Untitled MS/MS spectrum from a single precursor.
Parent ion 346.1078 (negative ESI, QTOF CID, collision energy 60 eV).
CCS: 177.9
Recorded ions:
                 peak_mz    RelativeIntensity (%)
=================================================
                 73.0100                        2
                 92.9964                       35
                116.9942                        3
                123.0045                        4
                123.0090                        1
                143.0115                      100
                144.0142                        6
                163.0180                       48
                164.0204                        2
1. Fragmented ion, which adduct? [M-H]-
2. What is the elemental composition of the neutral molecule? C16H17F4NO3
3. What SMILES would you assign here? O=C(O)CC1CCCN(C(=O)c2cc(F)cc(C(F)(F)F)c2)CC1
